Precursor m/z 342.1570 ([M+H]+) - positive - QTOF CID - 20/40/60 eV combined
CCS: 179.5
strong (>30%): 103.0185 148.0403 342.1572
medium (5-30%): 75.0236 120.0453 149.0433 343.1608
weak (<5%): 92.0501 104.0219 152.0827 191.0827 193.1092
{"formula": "C17H19N5O3", "groups": "amide; methoxy; benzene ring; piperazine; pyrimidine", "smiles": "c1(OC)ccnc(N2CCN(C(=O)c3ccc(C(N)=O)cc3)CC2)n1"}
